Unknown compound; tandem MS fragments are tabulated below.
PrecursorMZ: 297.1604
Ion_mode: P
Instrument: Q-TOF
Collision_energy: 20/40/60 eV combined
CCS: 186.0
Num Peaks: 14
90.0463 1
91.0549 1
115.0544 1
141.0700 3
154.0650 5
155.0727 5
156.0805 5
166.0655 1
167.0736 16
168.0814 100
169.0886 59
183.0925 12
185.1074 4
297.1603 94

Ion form [M+H]+; neutral M computed as 297.1604 - 1.0073 = 296.1531.
Against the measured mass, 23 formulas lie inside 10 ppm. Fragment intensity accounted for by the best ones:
C9H22FN6O2P +1.8 ppm, 62%
C18H20N2O2 +2.2 ppm, 100%
C8H18F2N8O2 +3.5 ppm, 69%
C10H24N4O4S +4.4 ppm, 98%
C11H17FN8O +7.4 ppm, 98%
Fragment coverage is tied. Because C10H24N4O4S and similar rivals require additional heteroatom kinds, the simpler C18H20N2O2 is chosen (+2.2 ppm; RDBE 10).
Sub-formulas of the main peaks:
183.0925 C12H11N2+, loss of C6H10O2
169.0886 C12H11N+, loss of C6H10NO2
168.0814 C12H10N+, loss of C6H11NO2
167.0736 C12H9N+, loss of C6H12NO2
156.0805 C11H10N+, loss of C7H11NO2
155.0727 C11H9N+, loss of C7H12NO2
154.0650 C11H8N+, loss of C7H13NO2
Substructures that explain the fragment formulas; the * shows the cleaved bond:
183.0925 *NCc1ccc(-c2cccnc2)cc1
169.0886 *Cc1ccc(-c2cccnc2)cc1
168.0814 *Cc1ccc(-c2cccnc2)cc1
167.0736 *Cc1ccc(-c2cccnc2)cc1
The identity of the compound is O=C(NCc1ccc(-c2cccnc2)cc1)C1CCOCC1, formula C18H20N2O2.
